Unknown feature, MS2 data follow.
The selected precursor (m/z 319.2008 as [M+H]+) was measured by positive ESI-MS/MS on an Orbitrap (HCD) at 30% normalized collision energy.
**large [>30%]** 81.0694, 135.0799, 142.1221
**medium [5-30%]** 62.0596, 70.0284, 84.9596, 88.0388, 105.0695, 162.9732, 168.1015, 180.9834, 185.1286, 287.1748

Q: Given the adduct [M+H]+, what is the neutral mass? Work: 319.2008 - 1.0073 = 318.1935 Da.
Even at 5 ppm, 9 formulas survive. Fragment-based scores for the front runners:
C13H27ClN6O +0.1 ppm, 67%
C12H27N6O2P +0.7 ppm, 90%
C11H23FN8O2 +2.3 ppm, 88%
C18H26N2O3 -2.6 ppm, 90%
C11H26N8OS -4.7 ppm, 86%
Result: C18H26N2O3 (-2.6 ppm, RDBE 7). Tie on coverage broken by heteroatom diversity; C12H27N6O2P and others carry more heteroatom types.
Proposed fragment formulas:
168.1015 C9H14NO2+, loss of C9H13NO
142.1221 C8H16NO+, loss of C10H11NO2
135.0799 C9H11O+, loss of C9H16N2O2
88.0388 C3H6NO2+, loss of C15H21NO
81.0694 C6H9+, loss of C12H18N2O3
Pieces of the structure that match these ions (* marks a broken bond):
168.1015 *C(=O)N1CCOCC2(CCC2)C1
142.1221 *N1CCOCC2(CCC2)C1
135.0799 *C(COC)c1ccccc1
81.0694 *CC1(C*)CCC1
ID: COCC(NC(=O)N1CCOCC2(CCC2)C1)c1ccccc1  FORMULA: C18H26N2O3
Spatial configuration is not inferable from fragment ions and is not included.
